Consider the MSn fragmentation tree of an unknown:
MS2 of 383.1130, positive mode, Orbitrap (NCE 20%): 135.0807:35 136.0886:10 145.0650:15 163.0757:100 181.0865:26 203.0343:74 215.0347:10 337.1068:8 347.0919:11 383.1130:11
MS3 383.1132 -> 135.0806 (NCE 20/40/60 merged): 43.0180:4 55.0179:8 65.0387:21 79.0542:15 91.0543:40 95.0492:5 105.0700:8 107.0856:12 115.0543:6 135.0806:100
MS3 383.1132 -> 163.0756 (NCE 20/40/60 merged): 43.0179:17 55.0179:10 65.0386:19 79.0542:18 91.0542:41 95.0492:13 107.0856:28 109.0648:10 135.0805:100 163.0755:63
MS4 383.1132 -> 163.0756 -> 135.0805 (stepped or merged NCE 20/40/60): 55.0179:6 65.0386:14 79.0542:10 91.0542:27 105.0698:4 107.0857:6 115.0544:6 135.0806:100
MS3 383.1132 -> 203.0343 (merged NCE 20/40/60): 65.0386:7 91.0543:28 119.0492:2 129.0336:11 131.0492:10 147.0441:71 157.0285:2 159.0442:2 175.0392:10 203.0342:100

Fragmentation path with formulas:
C21H19O7+ -(C12H8O6)-> C9H11O+
C21H19O7+ -(C11H8O5)-> C10H11O2+ -(CO)-> C9H11O+
C21H19O7+ -(C10H12O3)-> C11H7O4+
Adduct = [M+H]+
Formula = C21H18O7
Smiles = CC1=CC(CC2(C)OC2COc2c3occc3cc3ccc(=O)oc23)OC1=O
Name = 2',3'-Epoxyindicolactone
